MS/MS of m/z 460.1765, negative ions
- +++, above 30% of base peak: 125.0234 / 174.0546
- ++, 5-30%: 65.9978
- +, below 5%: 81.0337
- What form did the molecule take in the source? [M-H]-
- Possible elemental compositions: C15H34Cl2N7O3P (0.0 ppm), C27H27NO6 (-0.1 ppm), C20H24F5N5O2 (-2.7 ppm); 95 CHNOPSFCl formulas within 5 ppm
- Empirical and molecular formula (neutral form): C27H27NO6
- Elucidated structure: CCCCOc1ccccc1C1C(C(=O)OCc2ccccc2)=C(N)Oc2cc(C)oc(=O)c21
- Which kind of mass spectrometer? Orbitrap ID-X
- Which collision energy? NCE 20%
